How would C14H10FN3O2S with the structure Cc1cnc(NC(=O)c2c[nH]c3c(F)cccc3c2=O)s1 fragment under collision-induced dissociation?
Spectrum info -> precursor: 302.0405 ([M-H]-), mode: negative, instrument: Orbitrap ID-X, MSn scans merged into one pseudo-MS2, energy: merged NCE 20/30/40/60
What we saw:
41.0141,13% | 65.9982,10% | 113.0171,11% | 114.0346,4% | 142.0293,15% | 162.0353,100% | 302.0385,16%
